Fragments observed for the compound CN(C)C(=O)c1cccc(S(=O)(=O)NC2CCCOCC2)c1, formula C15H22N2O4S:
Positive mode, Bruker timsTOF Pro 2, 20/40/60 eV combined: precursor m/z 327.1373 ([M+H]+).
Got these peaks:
75.024   4 (C6H3+); 77.039   2 (C6H5+); 79.055   12 (C6H7+); 81.071   40 (C6H9+); 91.055   3; 99.081   21 (C6H11O+); 103.019   5 (C7H3O+); 105.035   2 (C7H5O+); 108.045   2; 120.082   5 (C8H10N+); 148.077   34 (C9H10NO+); 184.007   12 (C7H6NO3S+); 212.038   6 (C9H10NO3S+); 229.065   100 (C9H13N2O3S+); 282.080   2 (C13H16NO4S+); 327.139   53 (C15H23N2O4S+)
Ion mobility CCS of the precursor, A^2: 171.7
